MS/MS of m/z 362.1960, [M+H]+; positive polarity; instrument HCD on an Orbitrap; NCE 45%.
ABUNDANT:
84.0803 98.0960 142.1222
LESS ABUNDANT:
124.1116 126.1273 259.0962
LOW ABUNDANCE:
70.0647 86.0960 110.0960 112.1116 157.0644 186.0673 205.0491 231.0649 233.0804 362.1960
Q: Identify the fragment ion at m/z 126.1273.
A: C8H16N+
Q: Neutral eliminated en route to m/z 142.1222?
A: C12H12O4
Q: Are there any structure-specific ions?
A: 84.0803 = tetrahydropyridinium (piperidine type)
Q: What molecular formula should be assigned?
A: C20H27NO5
Q: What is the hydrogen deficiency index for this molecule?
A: 8
Q: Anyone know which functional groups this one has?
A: ester; alcohol; tertiary amine; benzene ring; piperidine; furan
Q: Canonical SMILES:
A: CCOC(=O)c1oc2cccc(OCC(O)CN3CCCCC3)c2c1C
